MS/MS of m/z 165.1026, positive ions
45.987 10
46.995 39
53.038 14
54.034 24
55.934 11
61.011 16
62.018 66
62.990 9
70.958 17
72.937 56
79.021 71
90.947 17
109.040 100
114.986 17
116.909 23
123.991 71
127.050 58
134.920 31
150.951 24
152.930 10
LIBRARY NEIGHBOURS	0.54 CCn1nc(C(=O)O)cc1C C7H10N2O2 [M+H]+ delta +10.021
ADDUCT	[M+H-H2O]+
NEUTRAL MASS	182.1055
FORMULA	C9H14N2O2
FRAGMENTS	109.040 C5H5N2O+
SMILES	CCC(C)n1nc(C(=O)O)cc1C
INSTRUMENT	Orbitrap ID-X, MSn scans merged into one pseudo-MS2
COLLISION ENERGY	NCE 20/30/40/60 merged
